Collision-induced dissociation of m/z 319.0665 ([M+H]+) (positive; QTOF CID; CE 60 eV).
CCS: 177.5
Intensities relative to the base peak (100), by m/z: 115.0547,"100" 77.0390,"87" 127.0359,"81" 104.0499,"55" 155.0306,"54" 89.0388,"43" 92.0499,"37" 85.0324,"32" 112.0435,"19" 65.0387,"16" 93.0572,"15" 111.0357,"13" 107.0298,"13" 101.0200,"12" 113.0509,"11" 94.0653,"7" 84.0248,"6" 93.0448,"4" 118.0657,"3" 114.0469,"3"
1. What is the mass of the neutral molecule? 318.0587
2. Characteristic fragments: 77.0390 = phenyl
3. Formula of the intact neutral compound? C14H11FN4O2S
4. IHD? 11
5. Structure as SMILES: O=S(=O)(Nc1ccncc1F)c1cnn(-c2ccccc2)c1
